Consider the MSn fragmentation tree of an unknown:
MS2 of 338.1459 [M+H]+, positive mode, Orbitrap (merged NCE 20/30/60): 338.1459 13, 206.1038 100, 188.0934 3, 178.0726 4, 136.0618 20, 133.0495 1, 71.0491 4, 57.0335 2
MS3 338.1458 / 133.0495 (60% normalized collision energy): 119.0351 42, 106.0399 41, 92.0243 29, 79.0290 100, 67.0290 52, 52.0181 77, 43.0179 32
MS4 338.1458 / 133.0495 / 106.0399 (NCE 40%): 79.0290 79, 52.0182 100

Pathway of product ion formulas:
C14H20N5O5+, minus C9H11N5O gives C5H9O4+
So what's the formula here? C14H19N5O5. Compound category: Purine nucleosides. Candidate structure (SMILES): OCC1OC(n2cnc3c(NC4CCOC4)ncnc32)C(O)C1O. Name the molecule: Tecadenoson.
